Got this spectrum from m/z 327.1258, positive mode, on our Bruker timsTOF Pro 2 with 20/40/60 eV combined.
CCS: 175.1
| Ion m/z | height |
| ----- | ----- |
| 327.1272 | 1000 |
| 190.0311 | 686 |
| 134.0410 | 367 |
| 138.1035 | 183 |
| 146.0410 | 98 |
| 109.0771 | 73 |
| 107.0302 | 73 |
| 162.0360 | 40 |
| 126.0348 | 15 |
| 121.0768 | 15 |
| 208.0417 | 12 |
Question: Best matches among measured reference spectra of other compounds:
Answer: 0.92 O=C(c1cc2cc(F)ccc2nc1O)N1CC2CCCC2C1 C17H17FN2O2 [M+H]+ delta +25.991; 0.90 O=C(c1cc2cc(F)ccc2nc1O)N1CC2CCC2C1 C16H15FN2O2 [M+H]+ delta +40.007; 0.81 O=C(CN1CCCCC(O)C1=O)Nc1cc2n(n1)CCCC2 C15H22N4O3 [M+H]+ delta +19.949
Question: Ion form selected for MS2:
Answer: [M+H]+
Question: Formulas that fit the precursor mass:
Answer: C11H20ClF5N2O (+0.3 ppm), C9H17ClF2N8O (+1.0 ppm), C17H15FN4O2 (+1.9 ppm), C13H24Cl2N2O3 (+6.5 ppm); 55 CHNOPSFCl formulas within 10 ppm
Question: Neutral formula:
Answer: C17H15FN4O2
Question: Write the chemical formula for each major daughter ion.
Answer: 190.0311 C10H5FNO2+; 162.0360 C9H5FNO+; 146.0410 C9H5FN+; 134.0410 C8H5FN+
Question: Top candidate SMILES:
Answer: O=C(c1cc2cc(F)ccc2nc1O)N1CCC(c2ncc[nH]2)C1
